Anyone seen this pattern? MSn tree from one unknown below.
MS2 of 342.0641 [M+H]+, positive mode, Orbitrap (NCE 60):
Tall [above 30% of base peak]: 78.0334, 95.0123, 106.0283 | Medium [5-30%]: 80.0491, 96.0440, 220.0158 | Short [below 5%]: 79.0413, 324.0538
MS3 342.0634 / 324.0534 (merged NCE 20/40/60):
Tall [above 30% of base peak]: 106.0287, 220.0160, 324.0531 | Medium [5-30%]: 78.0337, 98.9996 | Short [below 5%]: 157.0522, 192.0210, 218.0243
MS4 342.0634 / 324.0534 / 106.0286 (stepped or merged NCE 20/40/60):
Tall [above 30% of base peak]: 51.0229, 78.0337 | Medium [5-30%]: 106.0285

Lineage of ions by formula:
C17H13ClN3O3+, minus H2O gives C17H11ClN3O2+, minus C11H7ClN2O gives C6H4NO+
FORMULA	C17H12ClN3O3
SMILES	O=C(Nc1ccc(NC(=O)c2ccco2)c(Cl)c1)c1cccnc1
